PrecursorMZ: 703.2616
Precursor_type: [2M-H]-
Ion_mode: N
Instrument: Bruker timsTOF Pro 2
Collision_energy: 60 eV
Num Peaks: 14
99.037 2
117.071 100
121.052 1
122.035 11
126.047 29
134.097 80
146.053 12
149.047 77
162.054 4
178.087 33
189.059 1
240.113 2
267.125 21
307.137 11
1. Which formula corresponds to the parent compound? C16H18F2N4O3
2. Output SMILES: Cn1ncc(NC(=O)NCC(C)(C(=O)O)c2ccccc2)c1C(F)F
